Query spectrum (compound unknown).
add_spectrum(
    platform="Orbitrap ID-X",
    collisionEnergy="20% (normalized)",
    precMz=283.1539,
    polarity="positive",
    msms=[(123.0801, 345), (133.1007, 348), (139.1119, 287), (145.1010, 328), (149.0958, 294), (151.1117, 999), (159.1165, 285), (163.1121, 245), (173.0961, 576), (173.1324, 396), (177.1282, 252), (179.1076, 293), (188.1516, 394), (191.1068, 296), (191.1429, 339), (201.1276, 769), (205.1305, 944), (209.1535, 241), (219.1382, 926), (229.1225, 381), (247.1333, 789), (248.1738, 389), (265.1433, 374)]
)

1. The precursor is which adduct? [M+H]+
2. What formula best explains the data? C15H22O5
3. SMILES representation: CC1CCC2C(C)C(=O)OC3OC4(C)CCC1C32OO4
4. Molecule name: artemisinin
